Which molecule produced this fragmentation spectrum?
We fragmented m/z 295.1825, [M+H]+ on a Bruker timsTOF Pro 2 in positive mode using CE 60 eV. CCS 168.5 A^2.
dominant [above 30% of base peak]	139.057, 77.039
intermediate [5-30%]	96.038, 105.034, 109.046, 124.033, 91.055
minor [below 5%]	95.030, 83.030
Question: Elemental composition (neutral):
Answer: C16H23FN2O2
Question: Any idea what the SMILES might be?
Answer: COc1ccc(CN2CCCC(CC(N)=O)CC2)cc1F
